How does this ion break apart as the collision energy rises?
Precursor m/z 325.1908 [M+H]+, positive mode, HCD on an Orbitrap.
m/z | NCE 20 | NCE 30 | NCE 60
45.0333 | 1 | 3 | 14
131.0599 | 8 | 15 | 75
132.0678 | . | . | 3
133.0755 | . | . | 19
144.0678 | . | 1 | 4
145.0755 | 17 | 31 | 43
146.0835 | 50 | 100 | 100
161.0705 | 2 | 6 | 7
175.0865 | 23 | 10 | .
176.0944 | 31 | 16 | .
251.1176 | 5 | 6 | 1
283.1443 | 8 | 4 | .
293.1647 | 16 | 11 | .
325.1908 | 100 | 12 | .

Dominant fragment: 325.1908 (C20H25N2O2+) at low energy, 146.0835 (C9H10N2+) at high energy.
FRAGMENTS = 293.1647 C19H21N2O+, 176.0944 C10H12N2O+, 175.0865 C10H11N2O+, 146.0835 C9H10N2+, 145.0755 C9H9N2+, 133.0755 C8H9N2+, 131.0599 C8H7N2+, 45.0333 C2H5O+
FORMULA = C20H24N2O2
SMILES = COCn1c(COc2cc(C)ccc2C(C)C)nc2ccccc21
NAME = 2-[(2-isopropyl-5-methylphenoxy)methyl]-1-(methoxymethyl)-1H-benzimidazole
